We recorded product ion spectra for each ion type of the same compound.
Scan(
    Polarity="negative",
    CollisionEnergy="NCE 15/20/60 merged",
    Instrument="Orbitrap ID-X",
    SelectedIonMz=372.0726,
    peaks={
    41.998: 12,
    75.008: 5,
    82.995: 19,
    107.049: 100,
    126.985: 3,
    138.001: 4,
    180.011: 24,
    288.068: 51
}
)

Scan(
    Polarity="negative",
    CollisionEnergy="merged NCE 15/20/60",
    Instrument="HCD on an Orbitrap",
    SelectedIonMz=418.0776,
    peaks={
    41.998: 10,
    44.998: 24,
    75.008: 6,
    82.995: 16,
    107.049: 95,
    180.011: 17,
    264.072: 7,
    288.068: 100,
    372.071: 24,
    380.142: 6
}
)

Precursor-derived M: 373.0799 from 372.0726 as [M-H]-, 373.0794 from 418.0776 as [M+HCOO]-.
FORMULA	C19H19NO3S2
FRAGMENTS	from the [M-H]- precursor, 180.011 C8H6NO2S-; 138.001 C6H4NOS-; 107.049 C7H7O-; 82.995 C4H3S-; 41.998 CNO-
SMILES	Cc1ccccc1OCC(=O)NCC(O)(c1cccs1)c1cccs1
